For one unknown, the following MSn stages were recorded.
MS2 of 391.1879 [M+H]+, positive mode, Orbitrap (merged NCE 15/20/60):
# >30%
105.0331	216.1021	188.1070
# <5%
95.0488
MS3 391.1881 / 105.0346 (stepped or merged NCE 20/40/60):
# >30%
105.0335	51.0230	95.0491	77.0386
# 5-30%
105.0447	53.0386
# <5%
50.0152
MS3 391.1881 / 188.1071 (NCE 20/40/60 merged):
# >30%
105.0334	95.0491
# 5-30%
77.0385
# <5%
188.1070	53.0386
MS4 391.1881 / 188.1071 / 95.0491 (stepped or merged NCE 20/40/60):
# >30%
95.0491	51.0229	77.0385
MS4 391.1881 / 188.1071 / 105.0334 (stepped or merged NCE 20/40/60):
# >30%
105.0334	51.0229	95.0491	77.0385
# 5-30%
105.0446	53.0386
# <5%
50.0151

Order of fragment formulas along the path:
C21H23N6O2+, minus C9H9N5O gives C12H14NO+, minus C6H7N gives C6H7O+
C21H23N6O2+, minus C9H9N5O gives C12H14NO+, minus C5H9N gives C7H5O+
Which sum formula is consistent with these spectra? C21H22N6O2
Molecular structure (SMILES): O=C(NCc1nnnn1-c1ccccc1)C1CCCCN1C(=O)c1ccccc1
